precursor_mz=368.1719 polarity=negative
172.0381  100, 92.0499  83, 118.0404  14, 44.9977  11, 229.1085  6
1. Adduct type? [M+HCOO]-
2. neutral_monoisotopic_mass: 323.1746
3. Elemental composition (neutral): C18H21N5O
4. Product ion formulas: 172.0381 C8H4N4O-, 118.0404 C6H4N3-, 92.0499 C6H6N-
5. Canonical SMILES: C(=O)(Nc1ccccc1)NC(CC(C)C)c1nnc2ccccn12
6. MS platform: Orbitrap ID-X
7. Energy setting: 60% (normalized)
